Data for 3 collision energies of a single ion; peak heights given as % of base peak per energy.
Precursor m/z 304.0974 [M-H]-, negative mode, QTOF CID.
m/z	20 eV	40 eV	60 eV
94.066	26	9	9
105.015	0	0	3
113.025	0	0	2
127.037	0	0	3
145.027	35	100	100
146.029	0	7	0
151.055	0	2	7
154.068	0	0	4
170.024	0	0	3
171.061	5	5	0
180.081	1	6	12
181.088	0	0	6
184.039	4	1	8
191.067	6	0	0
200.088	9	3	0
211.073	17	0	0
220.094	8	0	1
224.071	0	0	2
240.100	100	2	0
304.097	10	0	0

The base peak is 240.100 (C13H13F3N-) when the collision energy is low and 145.027 (C7H4F3-) when it is high.
- Write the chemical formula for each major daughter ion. 240.100 C13H13F3N-; 211.073 C12H10F3-; 180.081 C13H10N-; 145.027 C7H4F3-; 94.066 C6H8N-
- Give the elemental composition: C14H15F4NO2
- Molecular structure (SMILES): O=C(O)C1(CF)CCN(Cc2cccc(C(F)(F)F)c2)C1
